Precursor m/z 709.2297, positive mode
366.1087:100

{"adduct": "[2M+Na]+", "formula": "C15H14FN7O2", "instrument": "Bruker timsTOF Pro 2", "collision_energy": "20/40/60 eV combined", "ccs": "262.4"}
